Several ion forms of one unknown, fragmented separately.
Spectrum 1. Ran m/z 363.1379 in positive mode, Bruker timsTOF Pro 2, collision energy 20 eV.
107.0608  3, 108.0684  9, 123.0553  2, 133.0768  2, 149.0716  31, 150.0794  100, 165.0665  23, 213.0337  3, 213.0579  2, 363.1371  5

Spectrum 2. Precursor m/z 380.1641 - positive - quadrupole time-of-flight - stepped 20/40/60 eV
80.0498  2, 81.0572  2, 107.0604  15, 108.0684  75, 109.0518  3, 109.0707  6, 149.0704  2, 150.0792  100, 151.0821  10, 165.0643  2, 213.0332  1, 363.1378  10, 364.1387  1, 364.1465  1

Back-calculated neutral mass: 362.1306 from 363.1379 as [M+H]+, 362.1303 from 380.1641 as [M+NH4]+.
FORMULA	C18H22N2O4S
FRAGMENTS	from the [M+NH4]+ precursor, 363.1378 C18H23N2O4S+; 150.0792 C8H10N2O+; 108.0684 C6H8N2+; 107.0604 C6H7N2+
SMILES	COc1ccc(C(C)C)cc1S(=O)(=O)Nc1ccc(NC(C)=O)cc1
NAME	N-{4-[2-methoxy-5-(propan-2-yl)benzenesulfonamido]phenyl}acetamide
